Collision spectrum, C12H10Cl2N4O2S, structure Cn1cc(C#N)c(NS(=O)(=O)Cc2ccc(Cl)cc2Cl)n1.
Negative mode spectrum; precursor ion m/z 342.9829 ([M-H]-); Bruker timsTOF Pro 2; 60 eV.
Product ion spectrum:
65.014 : 2,
77.014 : 5 "C4HN2-",
90.010 : 41 "C4N3-",
91.018 : 5,
91.030 : 7 "C5H3N2-",
92.026 : 70 "C4H2N3-",
106.029 : 8,
119.037 : 100 "C5H3N4-"
CCS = 173.9
